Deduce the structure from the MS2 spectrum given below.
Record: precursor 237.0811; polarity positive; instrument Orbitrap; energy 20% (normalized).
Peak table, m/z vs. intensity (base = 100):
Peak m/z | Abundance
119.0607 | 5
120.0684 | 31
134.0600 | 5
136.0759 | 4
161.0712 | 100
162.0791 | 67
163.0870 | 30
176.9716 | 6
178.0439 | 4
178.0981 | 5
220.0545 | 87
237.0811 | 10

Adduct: [M+H]+
Neutral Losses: H3N (ammonia) to 220.0545
Formula: C10H12N4OS
Smiles: C(C)(=O)Nc1ccc(C=NNC(N)=S)cc1
Name: Thiacetazone
